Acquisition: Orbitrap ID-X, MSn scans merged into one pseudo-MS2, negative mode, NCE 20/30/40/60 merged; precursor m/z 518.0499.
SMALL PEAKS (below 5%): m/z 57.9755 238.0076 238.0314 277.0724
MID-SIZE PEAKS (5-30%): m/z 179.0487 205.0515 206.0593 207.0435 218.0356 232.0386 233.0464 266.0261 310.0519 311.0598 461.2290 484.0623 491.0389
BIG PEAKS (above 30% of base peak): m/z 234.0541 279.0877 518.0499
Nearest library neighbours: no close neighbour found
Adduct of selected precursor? [M-H]-
What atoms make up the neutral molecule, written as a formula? C25H18ClN5O2S2
Major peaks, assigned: 491.0389 C24H16ClN4O2S2-; 279.0877 C15H11N4O2-; 218.0356 C13H4N3O-; 206.0593 C12H6N4-; 205.0515 C12H5N4-
Into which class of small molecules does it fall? Phenylpyridines
Inferred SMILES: N#Cc1c(N)nc(SCc2csc(-c3ccc(Cl)cc3)n2)c(C#N)c1-c1ccc(OCCO)cc1
Best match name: Capadenoson
